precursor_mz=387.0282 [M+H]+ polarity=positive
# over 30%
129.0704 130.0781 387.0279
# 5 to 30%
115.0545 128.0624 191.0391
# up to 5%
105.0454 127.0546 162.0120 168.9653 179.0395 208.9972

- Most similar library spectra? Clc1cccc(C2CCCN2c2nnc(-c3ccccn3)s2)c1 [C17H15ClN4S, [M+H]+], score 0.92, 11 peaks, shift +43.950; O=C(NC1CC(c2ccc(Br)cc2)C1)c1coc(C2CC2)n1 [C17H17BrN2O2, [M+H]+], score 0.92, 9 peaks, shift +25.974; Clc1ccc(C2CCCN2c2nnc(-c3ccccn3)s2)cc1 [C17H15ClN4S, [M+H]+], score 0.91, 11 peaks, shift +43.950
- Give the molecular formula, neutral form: C17H15BrN4S
- Fragment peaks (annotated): 208.9972 C10H10Br+; 191.0391 C8H7N4S+; 130.0781 C10H10+; 129.0704 C10H9+; 128.0624 C10H8+; 115.0545 C9H7+
- Which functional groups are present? benzene ring; pyridine; pyrrolidine; aryl bromide
- Elucidated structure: Brc1ccc(C2CCCN2c2nnc(-c3ccccn3)s2)cc1
- Instrument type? Bruker timsTOF Pro 2
- Energy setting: stepped 20/40/60 eV
- CCS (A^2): 180.8
